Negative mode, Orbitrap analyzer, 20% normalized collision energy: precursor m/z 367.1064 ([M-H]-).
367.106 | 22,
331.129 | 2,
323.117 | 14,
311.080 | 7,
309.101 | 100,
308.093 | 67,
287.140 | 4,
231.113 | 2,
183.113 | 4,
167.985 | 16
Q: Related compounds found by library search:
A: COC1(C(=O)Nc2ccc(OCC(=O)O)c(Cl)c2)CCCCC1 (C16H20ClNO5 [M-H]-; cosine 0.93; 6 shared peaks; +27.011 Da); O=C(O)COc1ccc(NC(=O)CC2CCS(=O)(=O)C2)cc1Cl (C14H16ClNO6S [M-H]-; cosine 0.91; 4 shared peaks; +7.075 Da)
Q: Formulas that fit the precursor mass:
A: C17H21ClN2O5 (-0.6 ppm), C12H22Cl2N6O3 (+1.7 ppm), C14H22ClFN2O6 (-3.7 ppm); 63 CHNOPSFCl formulas within 5 ppm
Q: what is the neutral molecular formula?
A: C17H21ClN2O5
Q: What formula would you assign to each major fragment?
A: 309.101 C15H18ClN2O3-; 308.093 C15H17ClN2O3-; 167.985 C7H3ClNO2-
Q: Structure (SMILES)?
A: CCC(=O)N1CCCCC1C(=O)Nc1ccc(OCC(=O)O)c(Cl)c1
